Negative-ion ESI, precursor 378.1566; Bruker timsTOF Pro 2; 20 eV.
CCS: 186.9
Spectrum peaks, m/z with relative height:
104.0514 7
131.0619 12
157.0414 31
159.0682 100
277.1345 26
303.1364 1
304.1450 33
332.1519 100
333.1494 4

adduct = [M+HCOO]-
precursor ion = C20H20N5O3-
fragments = 332.1519 C19H18N5O-; 159.0682 C8H7N4-; 104.0514 C7H6N-
formula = C19H19N5O
groups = amide, benzene ring
smiles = O=C(Cc1ccc(-n2cnnn2)cc1)NCC1CC1c1ccccc1
